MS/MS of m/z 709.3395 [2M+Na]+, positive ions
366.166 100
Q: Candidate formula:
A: C16H21N7O2
Q: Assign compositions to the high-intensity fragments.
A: 366.166 C16H21N7NaO2+
Q: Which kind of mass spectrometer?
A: Bruker timsTOF Pro 2
Q: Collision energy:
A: 40 eV
Q: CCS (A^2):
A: 249.2
